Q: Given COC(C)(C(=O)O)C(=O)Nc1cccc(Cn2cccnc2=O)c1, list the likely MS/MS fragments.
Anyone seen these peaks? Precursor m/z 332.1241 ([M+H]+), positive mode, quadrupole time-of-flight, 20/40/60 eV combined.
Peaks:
abundant (above 30% of base peak): [142.0661 [C10H8N+], 160.0764 [C10H10NO+], 236.0920 [C12H14NO4+]]
less abundant (5-30%): [97.0402 [C4H5N2O+], 106.0664 [C7H8N+], 115.0552, 117.0590 [C8H7N+], 132.0450 [C8H6NO+], 132.0816 [C9H10N+], 164.1079 [C10H14NO+], 192.1025 [C11H14NO2+], 288.1341 [C15H18N3O3+]]
Ion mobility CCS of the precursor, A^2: 182.4
